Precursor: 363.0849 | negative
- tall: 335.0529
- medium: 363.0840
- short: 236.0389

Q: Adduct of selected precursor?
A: [M-H]-
Q: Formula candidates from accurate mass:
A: C10H26ClN4O2PS2 (-0.4 ppm), C17H20N2O3S2 (+1.8 ppm), C13H16N8OS2 (+9.1 ppm); 136 CHNOPSFCl formulas within 10 ppm
Q: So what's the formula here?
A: C17H20N2O3S2
Q: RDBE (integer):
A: 9
Q: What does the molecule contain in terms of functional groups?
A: amide; sulfone; benzene ring; thiazole
Q: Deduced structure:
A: Cc1csc(C2(NC(=O)c3cc(S(C)(=O)=O)ccc3C)CCC2)n1
Q: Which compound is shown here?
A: 5-methanesulfonyl-2-methyl-N-[1-(4-methyl-1,3-thiazol-2-yl)cyclobutyl]benzamide
Q: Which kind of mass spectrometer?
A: Bruker timsTOF Pro 2
Q: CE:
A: 20 eV
Q: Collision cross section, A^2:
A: 190.3
